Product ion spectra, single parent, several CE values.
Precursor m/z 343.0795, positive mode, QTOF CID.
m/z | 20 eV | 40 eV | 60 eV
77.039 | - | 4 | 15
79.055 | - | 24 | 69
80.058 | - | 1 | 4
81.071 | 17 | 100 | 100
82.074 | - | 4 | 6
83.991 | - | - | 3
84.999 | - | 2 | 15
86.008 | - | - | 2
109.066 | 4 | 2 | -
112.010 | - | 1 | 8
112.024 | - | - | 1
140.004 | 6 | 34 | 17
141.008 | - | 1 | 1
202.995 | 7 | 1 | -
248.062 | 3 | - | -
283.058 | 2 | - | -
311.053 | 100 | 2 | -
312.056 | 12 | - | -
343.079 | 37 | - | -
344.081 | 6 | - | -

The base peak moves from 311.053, C13H15N2O3S2+, at the lowest energy to 81.071, C6H9+, at the highest.
Which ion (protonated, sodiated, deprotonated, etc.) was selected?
[M+H]+
Which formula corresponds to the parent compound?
C14H18N2O4S2
Annotated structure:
c1(-c2noc(C3CCCC(OC)C3)n2)ccsc1S(C)(=O)=O
